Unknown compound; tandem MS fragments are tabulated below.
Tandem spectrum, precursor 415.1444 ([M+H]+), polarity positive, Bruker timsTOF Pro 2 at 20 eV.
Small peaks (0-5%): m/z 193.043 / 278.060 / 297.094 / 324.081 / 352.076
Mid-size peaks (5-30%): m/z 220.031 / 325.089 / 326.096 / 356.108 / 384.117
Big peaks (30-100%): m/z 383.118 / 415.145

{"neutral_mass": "414.1362", "precursor_ion": "C20H23N4O4S+", "fragments": "383.118 C19H19N4O3S+; 356.108 C18H18N3O3S+; 326.096 C17H16N3O2S+; 324.081 C17H14N3O2S+", "neutral_losses": "CH4O (methanol) to 383.118", "formula": "C20H22N4O4S", "rdbe": "12", "groups": "amide, methoxy, benzene ring, thiophene, pyrimidine", "smiles": "CNC(=O)C(NC(=O)c1sc2nc(COC)nc(OC)c2c1C)c1ccccc1"}
